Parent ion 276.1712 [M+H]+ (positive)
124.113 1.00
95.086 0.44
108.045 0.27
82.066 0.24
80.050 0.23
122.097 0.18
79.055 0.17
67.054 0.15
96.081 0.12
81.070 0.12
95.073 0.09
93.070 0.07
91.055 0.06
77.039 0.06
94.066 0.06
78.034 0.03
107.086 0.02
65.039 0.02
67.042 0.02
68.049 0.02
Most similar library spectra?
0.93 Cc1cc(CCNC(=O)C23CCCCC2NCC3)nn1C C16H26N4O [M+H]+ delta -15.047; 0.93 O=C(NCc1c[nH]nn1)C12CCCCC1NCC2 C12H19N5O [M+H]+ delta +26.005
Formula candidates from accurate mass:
C15H21N3O2 (+2.0 ppm), C12H22FN3O3 (-2.2 ppm), C14H26ClNO2 (-4.7 ppm), C10H21F4N3O (+6.7 ppm), C8H18FN9O (+7.6 ppm); 8 CHNOPSFCl formulas within 10 ppm
What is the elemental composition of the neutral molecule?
C15H21N3O2
How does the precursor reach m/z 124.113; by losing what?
C7H8N2O2
Deduced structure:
O=C(NCc1ccc[nH]c1=O)C12CCCCC1NCC2
Compound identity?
rac-(3aR,7aS)-N-[(2-oxo-1,2-dihydropyridin-3-yl)methyl]-octahydro-1H-indole-3a-carboxamide
Instrument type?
Bruker timsTOF Pro 2
Collision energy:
60 eV
CCS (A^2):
165.3
